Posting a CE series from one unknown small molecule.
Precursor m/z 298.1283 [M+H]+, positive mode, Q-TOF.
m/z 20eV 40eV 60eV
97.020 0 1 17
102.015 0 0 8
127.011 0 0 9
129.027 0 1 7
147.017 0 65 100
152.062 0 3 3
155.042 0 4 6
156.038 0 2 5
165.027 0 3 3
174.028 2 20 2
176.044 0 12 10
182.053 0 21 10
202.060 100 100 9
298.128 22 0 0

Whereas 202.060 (C8H7F3N3+) is the most intense fragment under gentle conditions, 147.017 (C5H2F3N2+) prevails under harsh ones.
FORMULA	C13H14F3N5
SMILES	Cc1cc(C)n(C2CN(c3nccc(C(F)(F)F)n3)C2)n1
